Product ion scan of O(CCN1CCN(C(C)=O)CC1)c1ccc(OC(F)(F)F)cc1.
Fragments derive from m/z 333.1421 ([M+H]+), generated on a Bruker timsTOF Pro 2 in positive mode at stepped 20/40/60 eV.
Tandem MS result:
strong (>30%): 291.132 [C13H18F3N2O2+] 333.143 [C15H20F3N2O3+]
medium (5-30%): 85.077 [C4H9N2+] 112.077 [C6H10NO+] 248.090 [C11H13F3NO2+] 290.101 [C13H15F3NO3+]
weak (<5%): 113.108 [C6H13N2+]
CCS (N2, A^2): 180.5
